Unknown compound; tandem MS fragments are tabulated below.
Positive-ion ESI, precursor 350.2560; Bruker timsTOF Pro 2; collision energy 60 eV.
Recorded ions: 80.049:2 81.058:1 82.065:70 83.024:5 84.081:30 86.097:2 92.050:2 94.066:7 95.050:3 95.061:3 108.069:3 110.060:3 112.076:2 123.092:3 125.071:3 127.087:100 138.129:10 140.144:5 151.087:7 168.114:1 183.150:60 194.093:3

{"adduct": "[M+H]+", "formula": "C18H31N5O2", "smiles": "Cc1noc(C2CCN(C(=O)NCC3CCN(CC(C)C)C3)CC2)n1", "name": "4-(3-methyl-1,2,4-oxadiazol-5-yl)-N-{[1-(2-methylpropyl)pyrrolidin-3-yl]methyl}piperidine-1-carboxamide"}
